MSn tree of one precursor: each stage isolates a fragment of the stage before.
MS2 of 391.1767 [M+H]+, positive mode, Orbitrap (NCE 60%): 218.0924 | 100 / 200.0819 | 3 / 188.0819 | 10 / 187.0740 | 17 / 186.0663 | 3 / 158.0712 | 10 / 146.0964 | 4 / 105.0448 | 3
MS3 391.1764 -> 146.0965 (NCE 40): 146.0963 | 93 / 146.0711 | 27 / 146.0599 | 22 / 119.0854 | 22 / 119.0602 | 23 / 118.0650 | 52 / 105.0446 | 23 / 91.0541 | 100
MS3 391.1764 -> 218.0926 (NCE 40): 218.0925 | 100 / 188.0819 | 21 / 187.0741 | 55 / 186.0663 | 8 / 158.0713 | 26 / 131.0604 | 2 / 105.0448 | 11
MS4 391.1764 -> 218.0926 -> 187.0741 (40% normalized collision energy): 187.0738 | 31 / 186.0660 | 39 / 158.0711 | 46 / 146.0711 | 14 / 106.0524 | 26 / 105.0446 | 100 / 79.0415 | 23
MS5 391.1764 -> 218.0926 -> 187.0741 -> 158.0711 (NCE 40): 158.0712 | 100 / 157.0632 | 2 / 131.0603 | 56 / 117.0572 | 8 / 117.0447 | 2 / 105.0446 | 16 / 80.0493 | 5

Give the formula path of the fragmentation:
C22H23N4O3+ -(C12H11N3O3)-> C10H12N+
C22H23N4O3+ -(C11H11NO)-> C11H12N3O2+ -(CH3O)-> C10H9N3O+ -(CHO)-> C9H8N3+
Predicted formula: C22H22N4O3. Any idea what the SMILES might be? COCc1cc(=O)n(CC(=O)Nc2ccc3c(c2)CCC3)c(-c2ccncc2)n1.
